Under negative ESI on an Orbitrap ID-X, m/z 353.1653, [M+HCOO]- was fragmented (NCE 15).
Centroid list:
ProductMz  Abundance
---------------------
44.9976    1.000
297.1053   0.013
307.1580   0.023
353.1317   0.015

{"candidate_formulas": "C15H24N4OS (0.0 ppm), C16H30Cl2O (-0.9 ppm), C12H25FN4O2S (-3.7 ppm); 9 CHNOPSFCl formulas within 5 ppm", "formula": "C15H24N4OS", "smiles": "c1(N2CCC(C(=O)NC(C)(C)C)C2)cc(C)nc(SC)n1"}
